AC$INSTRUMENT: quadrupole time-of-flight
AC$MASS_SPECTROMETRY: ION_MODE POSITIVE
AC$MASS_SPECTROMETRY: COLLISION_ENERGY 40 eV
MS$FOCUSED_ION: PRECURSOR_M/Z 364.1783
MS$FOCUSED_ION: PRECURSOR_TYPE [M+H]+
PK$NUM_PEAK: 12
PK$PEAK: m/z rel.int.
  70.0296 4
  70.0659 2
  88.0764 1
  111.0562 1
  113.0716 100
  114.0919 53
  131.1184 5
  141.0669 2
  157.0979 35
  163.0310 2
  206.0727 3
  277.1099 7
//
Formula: C17H22FN5O3
Smiles: CC(NC(=O)NCCN1CCOCC1)c1nc(-c2cccc(F)c2)no1
